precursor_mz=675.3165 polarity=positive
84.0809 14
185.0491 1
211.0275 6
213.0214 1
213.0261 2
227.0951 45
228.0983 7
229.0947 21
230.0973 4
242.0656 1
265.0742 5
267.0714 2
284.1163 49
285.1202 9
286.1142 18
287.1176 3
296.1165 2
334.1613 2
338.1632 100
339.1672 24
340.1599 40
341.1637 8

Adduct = [2M+H]+
Formula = C17H24ClN3O2
Fragments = 338.1632 C17H25ClN3O2+; 284.1163 C13H19ClN3O2+; 265.0742 C13H14ClN2O2+; 227.0951 C11H16ClN2O+; 211.0275 C9H8ClN2O2+; 84.0809 C5H10N+
Groups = amide; secondary amine; benzene ring; aryl chloride
Smiles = CC(C)N(C)C(=O)c1ccc(Cl)c(NC(=O)CNCC2CC2)c1
Instrument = Bruker timsTOF Pro 2
Collision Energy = 40 eV
Ccs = 263.6
